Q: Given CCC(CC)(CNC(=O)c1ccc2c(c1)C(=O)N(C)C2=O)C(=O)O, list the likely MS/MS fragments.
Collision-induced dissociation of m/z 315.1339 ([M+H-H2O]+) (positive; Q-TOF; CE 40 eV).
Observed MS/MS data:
(188.035) 100
(103.018) 31
(160.040) 27
(205.061) 9
(162.055) 7
(148.039) 6
(75.022) 3
(83.086) 2
